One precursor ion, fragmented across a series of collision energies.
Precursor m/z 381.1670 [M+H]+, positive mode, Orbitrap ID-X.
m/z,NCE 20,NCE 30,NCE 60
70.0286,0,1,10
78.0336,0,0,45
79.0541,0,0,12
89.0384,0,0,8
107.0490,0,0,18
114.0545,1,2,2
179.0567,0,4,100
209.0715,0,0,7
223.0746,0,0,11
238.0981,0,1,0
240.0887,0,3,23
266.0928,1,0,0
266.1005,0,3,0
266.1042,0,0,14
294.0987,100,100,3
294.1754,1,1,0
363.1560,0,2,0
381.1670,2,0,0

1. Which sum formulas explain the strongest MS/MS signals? 294.0987 C15H12N5O2+; 266.1042 C14H12N5O+; 78.0336 C5H4N+; 70.0286 C3H4NO+
2. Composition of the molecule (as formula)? C19H20N6O3
3. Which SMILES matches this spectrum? Cc1ccc(NC(=O)c2ccnc3c2nnn3C)cc1C(=O)N1CCOCC1
